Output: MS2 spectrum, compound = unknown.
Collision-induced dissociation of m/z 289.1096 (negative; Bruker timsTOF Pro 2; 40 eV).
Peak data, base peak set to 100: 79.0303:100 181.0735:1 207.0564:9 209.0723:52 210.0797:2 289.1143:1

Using [M-H]-, the arithmetic 289.1096 + 1.0073 gives 290.1169 Da for M.
Of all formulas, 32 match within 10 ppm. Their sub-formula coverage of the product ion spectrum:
C17H14N4O +0.4 ppm, 99%
C9H16ClFN8 -0.6 ppm, 100%
C9H18N6O3S +2.6 ppm, 100%
The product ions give C17H14N4O and C9H16ClFN8 the same support; formula: C17H14N4O (+0.4 ppm, RDBE 13).
Explaining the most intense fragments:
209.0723 C13H9N2O-, loss of C4H4N2
79.0303 C4H3N2-, loss of C13H10N2O
Parts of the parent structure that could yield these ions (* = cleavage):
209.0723 *C(=O)Nc1ccc(Cc2ccncc2)cc1
79.0303 *c1ccnnc1
The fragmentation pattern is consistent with O=C(Nc1ccc(Cc2ccncc2)cc1)c1ccnnc1, formula C17H14N4O.
